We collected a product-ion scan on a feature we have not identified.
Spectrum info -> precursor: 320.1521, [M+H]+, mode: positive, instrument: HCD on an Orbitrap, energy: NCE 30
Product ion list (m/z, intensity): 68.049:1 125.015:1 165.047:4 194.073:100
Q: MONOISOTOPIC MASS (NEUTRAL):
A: 319.1451
Q: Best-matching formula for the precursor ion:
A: C17H23ClN3O+
Q: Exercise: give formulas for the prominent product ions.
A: 194.073 C11H13ClN+; 165.047 C10H10Cl+
Q: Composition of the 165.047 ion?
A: C10H10Cl+
Q: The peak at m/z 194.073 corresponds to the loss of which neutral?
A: C6H10N2O
Q: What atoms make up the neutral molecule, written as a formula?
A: C17H22ClN3O
Q: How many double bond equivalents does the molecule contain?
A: 8
Q: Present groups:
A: tertiary amine; benzene ring; pyrrolidine; aryl chloride
Q: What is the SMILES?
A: C(c1nnc(C(C)(C)C)o1)N1CCCC1c1ccccc1Cl
